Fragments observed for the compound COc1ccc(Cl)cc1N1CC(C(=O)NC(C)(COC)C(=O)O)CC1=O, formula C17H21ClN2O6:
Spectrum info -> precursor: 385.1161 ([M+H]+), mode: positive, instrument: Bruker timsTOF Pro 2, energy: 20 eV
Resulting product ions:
- intense [above 30% of base peak]: 170.037 [C8H9ClNO+] 385.117 [C17H22ClN2O6+]
- moderate [5-30%]: 88.076 [C4H10NO+] 134.082 [C5H12NO3+] 170.082 [C8H12NO3+] 184.062 [C8H10NO4+] 198.077 [C9H12NO4+] 216.087 [C9H14NO5+] 270.053 339.111 [C16H20ClN2O4+]
CCS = 187.8
